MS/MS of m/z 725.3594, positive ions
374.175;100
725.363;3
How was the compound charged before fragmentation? [2M+Na]+. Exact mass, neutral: 351.1846. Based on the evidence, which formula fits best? C19H26FNO4. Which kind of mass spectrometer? Bruker timsTOF Pro 2. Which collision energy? 20 eV. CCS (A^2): 255.0.
